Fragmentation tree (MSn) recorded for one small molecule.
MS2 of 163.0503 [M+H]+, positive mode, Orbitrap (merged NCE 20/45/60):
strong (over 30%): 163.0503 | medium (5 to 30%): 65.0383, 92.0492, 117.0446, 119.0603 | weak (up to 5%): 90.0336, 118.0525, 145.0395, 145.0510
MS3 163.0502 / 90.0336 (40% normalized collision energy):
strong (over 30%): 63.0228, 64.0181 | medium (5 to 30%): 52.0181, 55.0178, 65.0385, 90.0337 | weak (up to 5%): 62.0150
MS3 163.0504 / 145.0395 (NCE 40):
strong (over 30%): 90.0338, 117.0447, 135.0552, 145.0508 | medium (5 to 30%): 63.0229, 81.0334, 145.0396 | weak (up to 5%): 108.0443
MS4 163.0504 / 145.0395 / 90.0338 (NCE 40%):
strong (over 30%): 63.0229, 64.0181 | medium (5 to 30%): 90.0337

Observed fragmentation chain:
C8H7N2O2+, minus H2O gives C8H5N2O+, minus C2HNO gives C6H4N+
formula	C8H6N2O2
smiles	O=C(O)c1ccc2nc[nH]c2c1
